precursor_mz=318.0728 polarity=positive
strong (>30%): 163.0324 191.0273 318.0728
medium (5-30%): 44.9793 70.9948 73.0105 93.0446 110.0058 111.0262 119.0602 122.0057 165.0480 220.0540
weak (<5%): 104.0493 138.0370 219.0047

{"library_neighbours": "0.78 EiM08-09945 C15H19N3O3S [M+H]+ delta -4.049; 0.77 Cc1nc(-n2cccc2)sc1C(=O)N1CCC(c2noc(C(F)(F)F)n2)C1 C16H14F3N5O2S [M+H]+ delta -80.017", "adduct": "[M+H]+", "candidate_formulas": "C15H15N3OS2 (-0.4 ppm), C10H7F4N7O (+2.2 ppm), C11H18ClF2NO3S (-2.8 ppm), C11H15ClF3NO4 (+4.3 ppm), C9H13Cl2N9 (-5.0 ppm); 32 CHNOPSFCl formulas within 5 ppm", "formula": "C15H15N3OS2", "precursor_ion": "C15H16N3OS2+", "smiles": "Cc1nc(-n2cccc2)sc1C(=O)NCCc1ccsc1", "instrument": "Orbitrap ID-X", "collision_energy": "stepped or merged NCE 20/30/45/60"}
